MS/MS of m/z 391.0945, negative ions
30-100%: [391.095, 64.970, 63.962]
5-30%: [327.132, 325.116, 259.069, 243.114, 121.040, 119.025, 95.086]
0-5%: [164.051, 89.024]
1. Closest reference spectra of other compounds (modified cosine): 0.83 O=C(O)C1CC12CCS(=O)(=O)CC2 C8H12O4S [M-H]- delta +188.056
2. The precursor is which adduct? [M-H]-
3. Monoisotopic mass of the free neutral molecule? 392.1018
4. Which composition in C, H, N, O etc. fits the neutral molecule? C16H19F3N2O4S
5. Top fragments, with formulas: 327.132 C16H18F3N2O2-, 64.970 HO2S-, 63.962 O2S-
6. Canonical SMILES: O=C(NCc1ccc(OCC(F)(F)F)nc1)C1CC12CCS(=O)(=O)CC2
7. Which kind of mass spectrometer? Orbitrap ID-X, MSn scans merged into one pseudo-MS2
8. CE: stepped or merged NCE 20/30/40/60
